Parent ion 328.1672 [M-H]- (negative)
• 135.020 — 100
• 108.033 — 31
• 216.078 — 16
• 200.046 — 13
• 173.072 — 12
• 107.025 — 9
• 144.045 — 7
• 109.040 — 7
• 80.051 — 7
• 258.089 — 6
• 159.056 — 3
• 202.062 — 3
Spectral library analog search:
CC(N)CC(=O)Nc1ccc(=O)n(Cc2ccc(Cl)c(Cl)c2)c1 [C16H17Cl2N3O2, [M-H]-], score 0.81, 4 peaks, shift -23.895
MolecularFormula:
C18H23N3O3
Q: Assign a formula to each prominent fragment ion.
216.078 C11H10N3O2-; 173.072 C10H9N2O-; 135.020 C6H3N2O2-; 108.033 C5H4N2O-; 107.025 C5H3N2O-
The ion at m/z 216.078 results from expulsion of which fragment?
C7H12O
Which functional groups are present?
amide, pyridine, piperidine, pyrrolidine
Please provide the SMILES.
CC(=O)N1CC2CC2(C(=O)Nc2ccc(OC3CCCC3)nc2)C1
Which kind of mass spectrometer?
Bruker timsTOF Pro 2
Collision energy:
60 eV
Collision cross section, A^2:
194.2
